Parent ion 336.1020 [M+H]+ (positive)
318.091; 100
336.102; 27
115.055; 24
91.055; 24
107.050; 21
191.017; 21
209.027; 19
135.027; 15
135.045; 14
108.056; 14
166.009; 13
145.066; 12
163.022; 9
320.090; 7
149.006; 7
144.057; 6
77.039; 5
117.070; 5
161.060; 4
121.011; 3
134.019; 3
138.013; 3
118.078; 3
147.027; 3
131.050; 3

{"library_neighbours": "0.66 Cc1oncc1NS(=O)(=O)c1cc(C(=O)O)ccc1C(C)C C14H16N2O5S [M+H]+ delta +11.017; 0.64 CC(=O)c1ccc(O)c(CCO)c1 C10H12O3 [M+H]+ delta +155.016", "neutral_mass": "335.0940", "formula": "C15H17N3O4S", "diagnostic_ions": "91.055 = benzyl/tropylium; 77.039 = phenyl", "smiles": "CC(C)c1ccc(C(=O)O)cc1S(=O)(=O)NCc1cccnn1", "instrument": "Bruker timsTOF Pro 2", "collision_energy": "stepped 20/40/60 eV", "ccs": "178.1"}
